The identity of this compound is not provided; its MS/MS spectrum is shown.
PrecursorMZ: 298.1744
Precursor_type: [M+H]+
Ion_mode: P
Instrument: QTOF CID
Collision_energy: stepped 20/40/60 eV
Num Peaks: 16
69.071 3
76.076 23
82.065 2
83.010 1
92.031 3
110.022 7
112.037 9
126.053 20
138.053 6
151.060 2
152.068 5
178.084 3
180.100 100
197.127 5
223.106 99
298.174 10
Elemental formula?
C12H22F3N3O2
Structure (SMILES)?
CC(CO)NC(=O)NCC1CCN(CC(F)(F)F)CC1
